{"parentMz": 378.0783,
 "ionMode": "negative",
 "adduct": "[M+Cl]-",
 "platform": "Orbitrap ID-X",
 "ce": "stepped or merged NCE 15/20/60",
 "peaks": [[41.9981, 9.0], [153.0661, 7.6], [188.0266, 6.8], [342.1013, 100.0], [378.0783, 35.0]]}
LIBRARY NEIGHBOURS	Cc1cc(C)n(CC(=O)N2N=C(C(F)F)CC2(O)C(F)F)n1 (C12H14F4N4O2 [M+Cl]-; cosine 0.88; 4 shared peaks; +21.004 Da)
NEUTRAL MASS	343.1088
CANDIDATE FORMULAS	C18H18ClN3O2 (+0.4 ppm), C15H19ClFN3O3 (-2.9 ppm), C14H16F3N5S (+3.1 ppm), C12H18F4N3O2P (+4.7 ppm), C8H19ClFN9OS (-4.9 ppm); 34 CHNOPSFCl formulas within 5 ppm
FORMULA	C18H18ClN3O2
FRAGMENTS	342.1013 C18H17ClN3O2-; 188.0266 C11H7ClN-; 41.9981 CNO-
RDBE	11
GROUPS	amide; benzene ring; pyridine; aryl chloride
SMILES	O=C(CNC(=O)c1cncc(-c2ccc(Cl)cc2)c1)NCC1CC1
